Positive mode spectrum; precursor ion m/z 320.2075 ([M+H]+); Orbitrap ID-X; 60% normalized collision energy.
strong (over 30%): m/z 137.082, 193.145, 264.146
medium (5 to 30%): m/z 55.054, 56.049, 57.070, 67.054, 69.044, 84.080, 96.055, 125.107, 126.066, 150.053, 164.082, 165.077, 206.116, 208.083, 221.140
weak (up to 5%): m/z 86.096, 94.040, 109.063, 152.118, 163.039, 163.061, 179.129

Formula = C16H25N5O2
Groups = aniline nitrogen, imidazole, pyrimidine
Smiles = c1(=O)n(CC(C)C)c(=O)c2c(nc3n2CCN3CC(C)C)n1C
